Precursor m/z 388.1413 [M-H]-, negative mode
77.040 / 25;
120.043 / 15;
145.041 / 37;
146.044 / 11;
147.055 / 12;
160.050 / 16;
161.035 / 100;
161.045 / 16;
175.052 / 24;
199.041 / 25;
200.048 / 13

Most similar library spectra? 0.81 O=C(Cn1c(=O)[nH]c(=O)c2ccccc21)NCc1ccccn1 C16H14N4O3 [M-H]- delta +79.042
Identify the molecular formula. C21H19N5O3
Label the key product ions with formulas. 161.035 C8H5N2O2-; 145.041 C8H5N2O-; 77.040 C6H5-
What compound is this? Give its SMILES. O=C(Cn1c(=O)[nH]c(=O)c2ccccc21)NCc1ccc(Cn2ccnc2)cc1
Q: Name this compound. 2-(2,4-dioxo-1,2,3,4-tetrahydroquinazolin-1-yl)-N-({4-[(1H-imidazol-1-yl)methyl]phenyl}methyl)acetamide
Instrument: Bruker timsTOF Pro 2
Collision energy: 60 eV
Collision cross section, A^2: 202.8
